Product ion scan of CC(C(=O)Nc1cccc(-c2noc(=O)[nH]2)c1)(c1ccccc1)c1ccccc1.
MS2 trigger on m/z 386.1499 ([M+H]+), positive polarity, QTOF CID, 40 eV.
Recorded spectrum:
high (>30%) at m/z 103.055; 181.102; 280.109.
mid (5-30%) at m/z 158.072; 165.071; 166.079; 202.062; 230.057; 236.119; 237.110.
low (<5%) at m/z 117.045; 168.056; 179.086; 186.068; 194.097; 219.092; 221.108; 308.106.
Collision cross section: 200.4
